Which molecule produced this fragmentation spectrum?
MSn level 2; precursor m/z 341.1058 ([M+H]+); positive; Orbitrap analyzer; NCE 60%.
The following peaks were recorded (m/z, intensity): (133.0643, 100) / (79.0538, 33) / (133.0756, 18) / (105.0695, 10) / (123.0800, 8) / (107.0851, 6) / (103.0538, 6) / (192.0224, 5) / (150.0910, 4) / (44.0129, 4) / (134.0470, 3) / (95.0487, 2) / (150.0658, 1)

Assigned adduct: [M+H]+. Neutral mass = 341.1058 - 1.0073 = 340.0985 Da.
Formula: C17H16N4O2S, -2.6 ppm, RDBE 12 (one of 45 candidates at 5 ppm).
Product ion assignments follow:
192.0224 C8H6N3OS+, loss of C9H11NO
150.0910 C9H12NO+, loss of C8H5N3OS
134.0470 C7H6N2O+, loss of C10H11N2OS
133.0643 C9H9O+, loss of C8H8N4OS
107.0851 C8H11+, loss of C9H6N4O2S
105.0695 C8H9+, loss of C9H8N4O2S
103.0538 C8H7+, loss of C9H10N4O2S
79.0538 C6H7+, loss of C11H10N4O2S
44.0129 CH2NO+, loss of C16H15N3OS
We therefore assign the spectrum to CCc1ccc(C(=O)NC(=S)Nc2ccc3[nH]c(=O)[nH]c3c2)cc1, a compound of formula C17H16N4O2S.
